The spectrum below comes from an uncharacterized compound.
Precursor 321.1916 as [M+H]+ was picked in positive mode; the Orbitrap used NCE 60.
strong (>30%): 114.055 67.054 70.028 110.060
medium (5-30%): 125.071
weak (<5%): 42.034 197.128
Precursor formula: C16H25N4O3+. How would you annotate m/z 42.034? C2H4N+. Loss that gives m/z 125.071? C10H16N2O2. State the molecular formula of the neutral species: C16H24N4O3. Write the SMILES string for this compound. CCc1cnc(OC2CCN(C(=O)N3CCOCC3)CC2)nc1.
